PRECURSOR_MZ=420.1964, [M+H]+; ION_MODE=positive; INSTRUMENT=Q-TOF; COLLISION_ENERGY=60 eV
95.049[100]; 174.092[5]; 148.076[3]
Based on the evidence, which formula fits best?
C21H29N3O4S
Give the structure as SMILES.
c1cc(C)oc1CN(CCN(C)C)S(=O)(=O)c1ccc2c(c1)CCCN2C(C)=O
Name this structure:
1-acetyl-N-[2-(dimethylamino)ethyl]-N-[(5-methylfuran-2-yl)methyl]-1,2,3,4-tetrahydroquinoline-6-sulfonamide
